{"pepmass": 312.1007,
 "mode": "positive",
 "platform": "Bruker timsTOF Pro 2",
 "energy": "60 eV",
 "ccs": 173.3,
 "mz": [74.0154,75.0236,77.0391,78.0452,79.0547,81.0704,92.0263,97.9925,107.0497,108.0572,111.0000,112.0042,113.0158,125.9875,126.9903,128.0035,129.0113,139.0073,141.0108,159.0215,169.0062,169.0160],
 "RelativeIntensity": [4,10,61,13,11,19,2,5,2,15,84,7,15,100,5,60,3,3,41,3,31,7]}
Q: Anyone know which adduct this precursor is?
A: [M+H]+
Q: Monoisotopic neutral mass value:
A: 311.0924
Q: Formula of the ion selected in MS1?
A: C15H19ClNO4+
Q: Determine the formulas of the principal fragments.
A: 125.9875 C6H3ClO+; 111.0000 C6H4Cl+; 77.0391 C6H5+
Q: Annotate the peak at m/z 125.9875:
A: C6H3ClO+
Q: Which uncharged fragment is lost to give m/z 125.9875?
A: C9H16NO3
Q: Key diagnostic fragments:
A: 77.0391 = phenyl
Q: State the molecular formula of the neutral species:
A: C15H18ClNO4
Q: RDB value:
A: 7
Q: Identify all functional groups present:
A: carboxylic acid, amide, methoxy, benzene ring, aryl chloride
Q: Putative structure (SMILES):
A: COc1cc(C(=O)NC2CCC(C(=O)O)CC2)ccc1Cl
